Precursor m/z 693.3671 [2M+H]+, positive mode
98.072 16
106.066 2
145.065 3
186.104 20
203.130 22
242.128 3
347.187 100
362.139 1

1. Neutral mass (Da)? 346.1794
2. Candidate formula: C21H22N4O
3. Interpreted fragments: 347.187 C21H23N4O+, 203.130 C11H15N4+, 186.104 C11H12N3+
4. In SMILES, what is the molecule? Cc1nnc(C(NC(=O)C2CC2c2ccccc2)c2ccccc2)n1C
5. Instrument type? Bruker timsTOF Pro 2
6. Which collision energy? stepped 20/40/60 eV
7. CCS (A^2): 257.1
